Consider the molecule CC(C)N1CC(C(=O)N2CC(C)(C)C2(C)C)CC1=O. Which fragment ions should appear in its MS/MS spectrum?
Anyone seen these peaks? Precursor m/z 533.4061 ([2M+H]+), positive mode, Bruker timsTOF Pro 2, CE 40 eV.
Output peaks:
intense (30-100%): 183.113 196.134 267.208 | moderate (5-30%): 141.066 154.086 | faint (0-5%): 112.039 140.072
